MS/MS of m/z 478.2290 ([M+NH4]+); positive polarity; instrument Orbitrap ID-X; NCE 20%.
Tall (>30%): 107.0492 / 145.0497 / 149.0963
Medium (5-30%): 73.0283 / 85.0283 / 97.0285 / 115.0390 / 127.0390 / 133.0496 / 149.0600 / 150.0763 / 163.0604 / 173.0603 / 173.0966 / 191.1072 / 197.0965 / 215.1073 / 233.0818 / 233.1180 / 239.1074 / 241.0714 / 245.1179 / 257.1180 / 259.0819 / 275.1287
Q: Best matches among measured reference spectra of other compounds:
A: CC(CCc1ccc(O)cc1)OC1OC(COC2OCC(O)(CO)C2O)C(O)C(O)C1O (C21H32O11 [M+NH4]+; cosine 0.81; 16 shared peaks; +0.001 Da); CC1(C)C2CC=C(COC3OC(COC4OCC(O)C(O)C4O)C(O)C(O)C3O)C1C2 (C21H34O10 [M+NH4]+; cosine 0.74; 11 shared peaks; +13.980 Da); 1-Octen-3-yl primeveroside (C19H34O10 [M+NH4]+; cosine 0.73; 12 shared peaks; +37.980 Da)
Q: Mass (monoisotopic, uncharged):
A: 460.1945
Q: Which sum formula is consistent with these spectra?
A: C21H32O11
Q: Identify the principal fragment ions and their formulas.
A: 149.0963 C10H13O+, 145.0497 C6H9O4+, 107.0492 C7H7O+
Q: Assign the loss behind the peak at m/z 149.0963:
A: C11H23NO10
Q: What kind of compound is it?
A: Lipids and lipid-like molecules > Fatty Acyls > Fatty acyl glycosides
Q: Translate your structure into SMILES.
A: CC(CCc1ccc(O)cc1)OC1OC(COC2OC(CO)C(O)C2O)C(O)C(O)C1O
Q: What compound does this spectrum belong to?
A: 6''-Arabinosylrhododendrin
Q: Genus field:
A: Betula
